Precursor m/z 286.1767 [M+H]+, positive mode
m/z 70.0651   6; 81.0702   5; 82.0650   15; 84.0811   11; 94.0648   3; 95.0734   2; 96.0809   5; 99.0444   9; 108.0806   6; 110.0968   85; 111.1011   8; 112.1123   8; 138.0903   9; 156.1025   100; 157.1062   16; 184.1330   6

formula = C13H23N3O4
fragments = 156.1025 C8H14NO2+; 110.0968 C7H12N+; 82.0650 C5H8N+
diagnostic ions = 84.0811 = tetrahydropyridinium (piperidine type)
groups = ester; amide; imide; tertiary amine; urea; piperidine
smiles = CCOC(=O)C1CCCN(C(C)C(=O)NC(=O)NC)C1
instrument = Bruker timsTOF Pro 2
collision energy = 60 eV
ccs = 168.2
